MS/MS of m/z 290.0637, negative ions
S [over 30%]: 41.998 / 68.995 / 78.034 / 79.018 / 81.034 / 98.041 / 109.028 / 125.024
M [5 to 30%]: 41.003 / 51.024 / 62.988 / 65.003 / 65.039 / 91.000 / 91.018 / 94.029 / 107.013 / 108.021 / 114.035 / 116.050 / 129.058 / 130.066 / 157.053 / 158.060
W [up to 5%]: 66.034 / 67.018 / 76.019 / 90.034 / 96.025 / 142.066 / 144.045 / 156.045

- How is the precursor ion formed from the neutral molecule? [M-H]-
- If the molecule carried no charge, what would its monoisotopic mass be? 291.0718
- Formula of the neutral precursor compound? C12H12F3NO4
- What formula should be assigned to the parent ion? C12H11F3NO4-
- Enter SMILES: C(F)(F)(F)C1(C(=O)O)CCN(C(=O)c2ccc(C)o2)C1
- Instrument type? Orbitrap ID-X
- CE: NCE 60%
